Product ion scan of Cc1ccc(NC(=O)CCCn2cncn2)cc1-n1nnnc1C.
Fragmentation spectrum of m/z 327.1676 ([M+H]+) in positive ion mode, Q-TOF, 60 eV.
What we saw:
77.039(66) 92.050(38) 94.065(19) 104.050(100) 106.065(17) 107.073(26) 118.053(15) 119.060(15) 121.076(13) 132.067(10) 133.076(35) 145.077(21) 147.079(26) 160.087(41) 161.071(14)
Collision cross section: 171.3
